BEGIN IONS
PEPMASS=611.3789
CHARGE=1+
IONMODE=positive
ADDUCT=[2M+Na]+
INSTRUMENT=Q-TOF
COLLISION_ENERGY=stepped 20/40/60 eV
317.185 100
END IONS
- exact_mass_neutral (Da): 294.1943
- Elemental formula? C16H26N2O3
